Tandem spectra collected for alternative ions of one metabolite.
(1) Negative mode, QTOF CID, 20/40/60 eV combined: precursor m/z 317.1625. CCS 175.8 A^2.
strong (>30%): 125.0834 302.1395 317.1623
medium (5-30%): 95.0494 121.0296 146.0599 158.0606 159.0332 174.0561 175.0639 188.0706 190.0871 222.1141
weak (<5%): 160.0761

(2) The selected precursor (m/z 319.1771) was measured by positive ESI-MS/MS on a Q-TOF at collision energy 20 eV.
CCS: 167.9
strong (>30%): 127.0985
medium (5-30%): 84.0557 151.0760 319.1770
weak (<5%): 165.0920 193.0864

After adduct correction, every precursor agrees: 318.1698 from 317.1625 as [M-H]-; 318.1698 from 319.1771 as [M+H]+.
Question: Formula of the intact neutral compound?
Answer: C16H22N4O3
Question: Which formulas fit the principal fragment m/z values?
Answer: from the [M+H]+ precursor, 151.0760 C9H11O2+; 127.0985 C5H11N4+; 84.0557 C3H6N3+
Question: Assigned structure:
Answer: COc1ccc(OC)c(CCC(=O)N(C)Cc2nc(C)n[nH]2)c1
